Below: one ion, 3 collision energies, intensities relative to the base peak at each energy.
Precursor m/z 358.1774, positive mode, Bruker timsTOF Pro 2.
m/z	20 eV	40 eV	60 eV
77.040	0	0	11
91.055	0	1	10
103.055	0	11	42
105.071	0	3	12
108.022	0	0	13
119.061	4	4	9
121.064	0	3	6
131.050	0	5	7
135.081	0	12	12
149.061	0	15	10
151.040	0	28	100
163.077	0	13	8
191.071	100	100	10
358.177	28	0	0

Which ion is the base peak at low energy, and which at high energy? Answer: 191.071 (C11H11O3+) and 151.040 (C8H7O3+), respectively.
- Which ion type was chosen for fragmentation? [M+H]+
- Which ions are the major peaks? 191.071 C11H11O3+; 163.077 C10H11O2+; 151.040 C8H7O3+; 149.061 C9H9O2+; 135.081 C9H11O+; 105.071 C8H9+; 103.055 C8H7+; 77.040 C6H5+
- Formula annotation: C19H23N3O4
- Canonical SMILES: C1(OC)CC(c2ncc[nH]2)N(C(=O)c2ccc(OC3CC3)cc2OC)C1
